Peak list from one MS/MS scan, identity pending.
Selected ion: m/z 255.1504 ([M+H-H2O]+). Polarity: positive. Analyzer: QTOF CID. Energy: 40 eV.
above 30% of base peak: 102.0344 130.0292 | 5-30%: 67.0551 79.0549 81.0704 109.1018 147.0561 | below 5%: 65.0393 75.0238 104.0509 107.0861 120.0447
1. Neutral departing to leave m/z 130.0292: C8H15N
2. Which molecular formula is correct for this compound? C16H20N2O2
3. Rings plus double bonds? 8
4. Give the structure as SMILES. N#Cc1cccc(C(=O)NCC2(O)CCCCCC2)c1
